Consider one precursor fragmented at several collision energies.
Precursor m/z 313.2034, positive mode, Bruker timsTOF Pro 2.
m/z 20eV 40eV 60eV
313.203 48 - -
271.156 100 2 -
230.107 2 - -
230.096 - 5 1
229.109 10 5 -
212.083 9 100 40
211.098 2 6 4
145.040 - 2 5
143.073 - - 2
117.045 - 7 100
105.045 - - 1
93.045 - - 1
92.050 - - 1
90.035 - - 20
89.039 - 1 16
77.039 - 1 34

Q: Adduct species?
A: [M+H]+
Q: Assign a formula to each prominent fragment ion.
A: 271.156 C15H19N4O+, 212.083 C12H10N3O+, 77.039 C6H5+
Q: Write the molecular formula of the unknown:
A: C18H24N4O
Q: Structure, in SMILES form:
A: c1(-n2nc(C(=O)N(C(C)C)C(C)C)nc2C2CC2)ccccc1
Q: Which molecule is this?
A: 5-cyclopropyl-1-phenyl-N,N-bis(propan-2-yl)-1H-1,2,4-triazole-3-carboxamide
